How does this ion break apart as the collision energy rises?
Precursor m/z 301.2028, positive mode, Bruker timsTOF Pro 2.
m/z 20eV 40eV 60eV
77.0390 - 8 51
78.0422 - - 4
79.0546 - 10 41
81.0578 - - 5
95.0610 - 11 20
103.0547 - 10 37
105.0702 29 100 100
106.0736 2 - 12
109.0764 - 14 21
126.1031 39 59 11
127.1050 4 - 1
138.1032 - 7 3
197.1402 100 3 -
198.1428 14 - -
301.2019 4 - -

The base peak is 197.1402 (C9H17N4O+) when the collision energy is low and 105.0702 (C8H9+) when it is high.
- Precursor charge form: [M+H]+
- Proposed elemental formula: C17H24N4O
- Write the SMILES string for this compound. c1cccc(C(C)N(C)CC(=O)Nc2c(C)nn(C)c2C)c1
- State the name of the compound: 2-[methyl(1-phenylethyl)amino]-N-(1,3,5-trimethyl-1H-pyrazol-4-yl)acetamide
